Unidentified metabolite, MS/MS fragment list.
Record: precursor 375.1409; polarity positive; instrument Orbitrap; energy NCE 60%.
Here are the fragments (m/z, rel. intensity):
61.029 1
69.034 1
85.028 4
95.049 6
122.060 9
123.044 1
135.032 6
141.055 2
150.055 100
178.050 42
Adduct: [M+NH4]+
Formula: C15H19NO9
Smiles: COc1ccc2c(c1)OC(OC1OC(CO)C(O)C(O)C1O)C(=O)N2
Name: (2S,3R,4S,5S,6R)-2-[[(2R)-3-hydroxy-7-methoxy-2H-1,4-benzoxazin-2-yl]oxy]-6-(hydroxymethyl)oxane-3,4,5-triol
Main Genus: Zea
